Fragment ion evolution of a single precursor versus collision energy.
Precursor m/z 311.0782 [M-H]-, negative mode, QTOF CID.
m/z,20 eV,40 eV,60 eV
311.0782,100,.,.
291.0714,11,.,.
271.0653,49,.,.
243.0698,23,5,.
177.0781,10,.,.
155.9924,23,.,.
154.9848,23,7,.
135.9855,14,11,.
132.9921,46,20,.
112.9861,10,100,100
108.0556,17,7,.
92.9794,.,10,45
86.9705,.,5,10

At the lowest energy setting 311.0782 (C13H13F2N4OS-) is the base peak; at the highest, 112.9861 (C5H2FS-) is.
1. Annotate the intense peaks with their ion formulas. 291.0714 C13H12FN4OS-, 271.0653 C13H11N4OS-, 155.9924 C6H3FNOS-, 135.9855 C6H2NOS-, 132.9921 C5H3F2S-, 112.9861 C5H2FS-, 108.0556 C5H6N3-, 92.9794 C5HS-
2. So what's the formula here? C13H14F2N4OS
3. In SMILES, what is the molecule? Cc1nc2n(n1)CC(NC(=O)c1ccsc1C(F)F)CC2
4. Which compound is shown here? 2-(difluoromethyl)-N-{2-methyl-5H,6H,7H,8H-[1,2,4]triazolo[1,5-a]pyridin-6-yl}thiophene-3-carboxamide
